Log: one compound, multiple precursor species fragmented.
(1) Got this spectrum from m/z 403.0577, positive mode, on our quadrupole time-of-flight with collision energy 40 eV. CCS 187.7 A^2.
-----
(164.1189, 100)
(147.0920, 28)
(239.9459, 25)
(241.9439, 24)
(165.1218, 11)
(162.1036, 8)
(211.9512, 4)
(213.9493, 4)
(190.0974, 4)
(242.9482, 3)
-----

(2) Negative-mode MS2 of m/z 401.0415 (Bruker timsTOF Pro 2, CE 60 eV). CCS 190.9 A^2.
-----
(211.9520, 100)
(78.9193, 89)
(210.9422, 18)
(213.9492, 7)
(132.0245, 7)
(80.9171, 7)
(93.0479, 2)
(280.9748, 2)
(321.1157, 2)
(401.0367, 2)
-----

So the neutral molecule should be 402.0504 from 403.0577 as [M+H]+; 402.0488 from 401.0415 as [M-H]-.
1. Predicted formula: C18H16BrFN4O
2. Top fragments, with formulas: from the [M-H]- precursor, 211.9520 C8H4BrFN-, 210.9422 C8H3BrFN-, 132.0245 C8H3FN-, 78.9193 Br-
3. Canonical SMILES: O=C(c1cc2c(F)cc(Br)cc2[nH]1)N1CCC(c2cnccn2)CC1
